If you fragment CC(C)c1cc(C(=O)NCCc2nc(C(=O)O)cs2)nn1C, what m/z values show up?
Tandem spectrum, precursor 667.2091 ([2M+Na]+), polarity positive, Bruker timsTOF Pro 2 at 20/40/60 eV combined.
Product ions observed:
mz: 345.099, i: 100, annotation: C14H18N4NaO3S+
mz: 301.109, i: 14, annotation: C13H18N4NaOS+
mz: 260.083, i: 3
Collision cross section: 255.1
